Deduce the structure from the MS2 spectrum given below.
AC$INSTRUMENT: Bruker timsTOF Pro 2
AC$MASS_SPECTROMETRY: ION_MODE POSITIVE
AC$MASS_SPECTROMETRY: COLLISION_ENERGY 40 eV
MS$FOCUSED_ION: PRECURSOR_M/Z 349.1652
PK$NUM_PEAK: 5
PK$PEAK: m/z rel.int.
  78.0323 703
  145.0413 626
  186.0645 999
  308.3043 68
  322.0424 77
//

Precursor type [M+H]+; M(neutral) = 349.1652 - 1.0073 = 348.1579 Da.
Considering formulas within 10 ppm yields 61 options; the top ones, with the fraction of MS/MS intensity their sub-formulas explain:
C15H21ClN8 +0.4 ppm, 94%
C20H20N4O2 -2.0 ppm, 94%
C13H20N10S -4.0 ppm, 94%
Fragment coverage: C20H20N4O2 equals C15H21ClN8. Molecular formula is C20H20N4O2 (-2.0 ppm, RDBE 13).
Top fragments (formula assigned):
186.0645 C10H8N3O+, loss of C10H13NO
78.0323 C5H4N+, loss of C15H17N3O2
Fragment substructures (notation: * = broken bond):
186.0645 *C(=O)c1cnn(-c2ccccn2)c1C
78.0323 *c1ccccn1
Verdict: O=C(c1cnn(-c2ccccn2)c1C)N1CCc2ccccc2C1CO (formula C20H20N4O2).
